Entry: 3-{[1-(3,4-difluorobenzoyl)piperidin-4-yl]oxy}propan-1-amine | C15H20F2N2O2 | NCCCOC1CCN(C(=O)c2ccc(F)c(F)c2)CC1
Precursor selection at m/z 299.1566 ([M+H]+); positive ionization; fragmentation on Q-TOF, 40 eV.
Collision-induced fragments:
113.0203   9% = C6H3F2+, 141.0151   100% = C7H3F2O+, 170.0420   4% = C8H6F2NO+,
224.0886   5% = C12H12F2NO+
Collision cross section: 168.0
